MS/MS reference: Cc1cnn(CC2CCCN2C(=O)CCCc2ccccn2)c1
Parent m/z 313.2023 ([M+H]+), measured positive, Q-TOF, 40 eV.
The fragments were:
84.0808, 0.134 C5H10N+
92.0493, 0.039 C6H6N+
120.0812, 1.000 C8H10N+
138.0919, 0.837 C8H12NO+
148.0762, 0.747 C9H10NO+
231.1489, 0.026 C14H19N2O+
CCS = 170.8
